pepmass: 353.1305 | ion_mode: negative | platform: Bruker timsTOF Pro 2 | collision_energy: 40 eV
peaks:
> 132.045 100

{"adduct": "[M-H]-", "fragments": "132.045 C8H6NO-", "formula": "C20H19FN2O3", "rdbe": "12", "smiles": "Cc1ccc2oc(C(=O)NC3(c4cccc(F)c4)CCOCC3)cc2n1"}
